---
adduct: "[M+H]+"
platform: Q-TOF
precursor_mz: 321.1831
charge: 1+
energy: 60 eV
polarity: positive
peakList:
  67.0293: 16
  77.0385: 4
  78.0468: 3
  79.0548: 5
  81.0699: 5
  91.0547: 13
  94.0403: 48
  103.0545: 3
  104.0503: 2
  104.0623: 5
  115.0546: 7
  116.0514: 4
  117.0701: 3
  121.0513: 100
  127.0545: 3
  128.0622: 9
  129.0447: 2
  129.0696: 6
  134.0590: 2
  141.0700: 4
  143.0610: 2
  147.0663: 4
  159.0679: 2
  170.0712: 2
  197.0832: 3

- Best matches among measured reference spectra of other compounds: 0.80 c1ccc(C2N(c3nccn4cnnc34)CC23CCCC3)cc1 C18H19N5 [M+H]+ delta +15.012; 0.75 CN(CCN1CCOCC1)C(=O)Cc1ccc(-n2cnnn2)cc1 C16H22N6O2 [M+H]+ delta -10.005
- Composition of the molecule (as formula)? C18H20N6
- Diagnostic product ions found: 91.0547 = benzyl/tropylium; 77.0385 = phenyl
- Top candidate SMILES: c1ccc(C2N(c3nccn4nnnc34)CC23CCCCC3)cc1
- Which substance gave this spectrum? 1-phenyl-2-{[1,2,3,4]tetrazolo[1,5-a]pyrazin-8-yl}-2-azaspiro[3.5]nonane
